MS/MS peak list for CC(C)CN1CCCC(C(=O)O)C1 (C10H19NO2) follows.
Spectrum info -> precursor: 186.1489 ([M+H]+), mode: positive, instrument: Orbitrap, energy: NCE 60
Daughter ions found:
(41.0385 | 10)|(42.0337 | 3)|(44.0493 | 8)|(55.0540 | 10)|(56.0493 | 34)|(57.0697 | 40)|(67.0539 | 3)|(84.0805 | 100)|(98.0962 | 3)|(100.1118 | 7)|(112.0755 | 4)|(140.1432 | 5)
